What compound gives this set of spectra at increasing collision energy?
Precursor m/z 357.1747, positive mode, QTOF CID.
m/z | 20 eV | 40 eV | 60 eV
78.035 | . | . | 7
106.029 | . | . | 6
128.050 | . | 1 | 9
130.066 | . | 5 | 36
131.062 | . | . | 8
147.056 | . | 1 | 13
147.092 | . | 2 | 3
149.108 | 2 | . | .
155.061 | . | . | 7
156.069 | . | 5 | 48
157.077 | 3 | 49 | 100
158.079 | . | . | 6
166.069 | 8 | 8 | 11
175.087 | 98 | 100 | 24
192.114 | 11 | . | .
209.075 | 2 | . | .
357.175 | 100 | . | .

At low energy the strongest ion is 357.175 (C19H25N4OS+), but at high energy 157.077 (C10H9N2+) outgrows it.
Adduct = [M+H]+
Fragments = 192.114 C10H14N3O+; 175.087 C10H11N2O+; 166.069 C9H12NS+; 157.077 C10H9N2+; 156.069 C10H8N2+; 147.056 C8H7N2O+; 130.066 C9H8N+
Formula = C19H24N4OS
Smiles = O=C(NCCc1nc2c(s1)CCCC2)c1cccnc1N1CCCC1
Name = 2-(pyrrolidin-1-yl)-N-[2-(4,5,6,7-tetrahydro-1,3-benzothiazol-2-yl)ethyl]pyridine-3-carboxamide
